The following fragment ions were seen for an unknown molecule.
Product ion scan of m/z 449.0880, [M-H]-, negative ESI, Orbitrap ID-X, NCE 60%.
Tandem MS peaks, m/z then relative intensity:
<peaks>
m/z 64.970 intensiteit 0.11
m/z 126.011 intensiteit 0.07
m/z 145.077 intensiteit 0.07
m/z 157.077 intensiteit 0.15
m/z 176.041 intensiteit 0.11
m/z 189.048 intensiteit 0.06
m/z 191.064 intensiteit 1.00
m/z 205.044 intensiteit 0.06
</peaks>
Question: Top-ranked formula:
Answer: C20H23ClN4O2S2
Question: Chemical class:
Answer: Diazinanes / Piperazines
Question: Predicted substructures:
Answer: aniline nitrogen; sulfonamide; benzene ring; piperazine; thiophene; pyrazole; aryl chloride
Question: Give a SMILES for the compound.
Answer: C1CN(S(=O)(=O)c2c(C)sc(C)c2-c2cc(C)[nH]n2)CCN1c1cccc(Cl)c1
Question: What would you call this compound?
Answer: 1-(3-CHLOROPHENYL)-4-{[2,5-DIMETHYL-4-(3-METHYL-1H-PYRAZOL-5-YL)THIOPHEN-3-YL]SULFONYL}PIPERAZINE
